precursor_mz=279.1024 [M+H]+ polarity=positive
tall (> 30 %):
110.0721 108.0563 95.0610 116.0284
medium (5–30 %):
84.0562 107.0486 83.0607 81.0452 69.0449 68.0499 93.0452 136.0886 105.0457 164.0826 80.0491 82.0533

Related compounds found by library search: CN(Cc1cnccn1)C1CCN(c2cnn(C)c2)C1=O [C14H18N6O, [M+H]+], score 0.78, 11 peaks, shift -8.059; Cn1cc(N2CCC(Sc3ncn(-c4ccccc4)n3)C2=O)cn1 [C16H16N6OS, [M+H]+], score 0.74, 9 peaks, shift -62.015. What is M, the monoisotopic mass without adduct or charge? 278.0950. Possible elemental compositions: C11H14N6OS (+0.5 ppm), C9H16FN4O3P (+2.6 ppm), C5H17Cl2FN8 (+5.0 ppm), C12H16F2O5 (-5.2 ppm), C9H19N4O2PS (-5.4 ppm); 31 CHNOPSFCl formulas within 10 ppm. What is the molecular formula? C11H14N6OS. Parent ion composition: C11H15N6OS+. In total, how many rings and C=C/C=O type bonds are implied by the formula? 8. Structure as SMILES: Cn1cc(N2CCC(Sc3ncnn3C)C2=O)cn1. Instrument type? Bruker timsTOF Pro 2. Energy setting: 60 eV. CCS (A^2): 160.9.
